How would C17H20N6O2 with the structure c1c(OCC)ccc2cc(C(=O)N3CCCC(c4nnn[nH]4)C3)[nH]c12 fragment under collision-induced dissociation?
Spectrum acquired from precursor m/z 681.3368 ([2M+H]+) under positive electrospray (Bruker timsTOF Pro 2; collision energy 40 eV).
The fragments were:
341.1724 100 C17H21N6O2+
284.1408 3
188.0715 81 C11H10NO2+
180.0882 16 C7H10N5O+
154.1095 56 C6H12N5+
CCS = 241.5
